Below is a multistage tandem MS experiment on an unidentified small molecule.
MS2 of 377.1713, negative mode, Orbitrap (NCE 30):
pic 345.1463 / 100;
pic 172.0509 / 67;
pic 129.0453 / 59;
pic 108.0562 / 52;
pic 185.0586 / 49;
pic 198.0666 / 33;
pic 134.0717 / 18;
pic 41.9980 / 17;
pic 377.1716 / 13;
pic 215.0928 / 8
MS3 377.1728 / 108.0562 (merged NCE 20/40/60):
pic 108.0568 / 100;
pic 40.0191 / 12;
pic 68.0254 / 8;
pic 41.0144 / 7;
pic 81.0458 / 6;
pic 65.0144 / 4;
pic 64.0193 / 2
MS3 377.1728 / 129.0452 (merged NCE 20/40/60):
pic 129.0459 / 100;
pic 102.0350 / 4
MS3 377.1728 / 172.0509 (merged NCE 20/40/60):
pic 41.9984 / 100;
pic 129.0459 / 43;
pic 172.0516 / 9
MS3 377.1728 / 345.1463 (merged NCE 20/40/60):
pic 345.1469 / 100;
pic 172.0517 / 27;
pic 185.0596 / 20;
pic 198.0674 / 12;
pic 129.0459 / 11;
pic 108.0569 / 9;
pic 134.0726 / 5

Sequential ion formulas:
C20H21N6O2-, minus C15H15N3O2 gives C5H6N3-
C20H21N6O2-, minus C12H16N4O2 gives C8H5N2-
C20H21N6O2-, minus C11H15N3O gives C9H6N3O-
C20H21N6O2-, minus CH4O gives C19H17N6O-
Adduct: [M-H]-
Formula: C20H22N6O2
Smiles: COC1CC(CNC(=O)c2cnc3cnccc3c2)N(c2cc(C)ncn2)C1
Name: N-{[(2S,4S)-4-methoxy-1-(6-methylpyrimidin-4-yl)pyrrolidin-2-yl]methyl}-1,7-naphthyridine-3-carboxamide
